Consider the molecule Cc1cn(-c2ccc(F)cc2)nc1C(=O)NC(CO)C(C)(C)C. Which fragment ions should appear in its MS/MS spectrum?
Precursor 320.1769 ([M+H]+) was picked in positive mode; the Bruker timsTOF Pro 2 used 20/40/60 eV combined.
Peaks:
LARGE (30-100%) at m/z 203.062.
MEDIUM (5-30%) at m/z 320.177 302.167 146.041 122.041 95.030.
SMALL (0-5%) at m/z 148.056 202.078 160.044 220.088 135.048 100.113 155.062 128.050.
Collision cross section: 179.0
